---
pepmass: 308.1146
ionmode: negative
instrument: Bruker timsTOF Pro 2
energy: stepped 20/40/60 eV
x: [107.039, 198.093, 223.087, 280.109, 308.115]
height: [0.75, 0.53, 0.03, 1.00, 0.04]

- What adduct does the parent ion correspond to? [M-H]-
- Give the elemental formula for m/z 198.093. C13H12NO-
- Precursor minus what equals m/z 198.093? C3H2N4O
- What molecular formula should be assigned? C16H15N5O2
- Elucidated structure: C(C(=O)Nc1ccc(Oc2cccc(C)c2)cc1)n1cnnn1
